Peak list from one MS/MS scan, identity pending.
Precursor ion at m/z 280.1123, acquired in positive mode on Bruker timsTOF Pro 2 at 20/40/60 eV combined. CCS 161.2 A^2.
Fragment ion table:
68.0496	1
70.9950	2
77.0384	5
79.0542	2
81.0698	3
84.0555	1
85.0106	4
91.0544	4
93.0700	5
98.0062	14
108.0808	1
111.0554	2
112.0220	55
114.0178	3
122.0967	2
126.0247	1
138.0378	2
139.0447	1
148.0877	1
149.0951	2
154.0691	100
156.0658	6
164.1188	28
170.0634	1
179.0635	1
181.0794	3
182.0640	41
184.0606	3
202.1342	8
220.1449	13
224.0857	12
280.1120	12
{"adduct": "[M+H]+", "precursor_ion": "C13H18N3O2S+", "fragments": "224.0857 C10H14N3OS+, 182.0640 C9H12NOS+, 154.0691 C8H12NS+, 112.0220 C5H6NS+, 98.0062 C4H4NS+", "formula": "C13H17N3O2S", "rdbe": "7", "smiles": "CCc1nc(Cn2c3c(sc2=O)CC(C)CC3)no1", "name": "3-[(5-ethyl-1,2,4-oxadiazol-3-yl)methyl]-6-methyl-2,3,4,5,6,7-hexahydro-1,3-benzothiazol-2-one"}
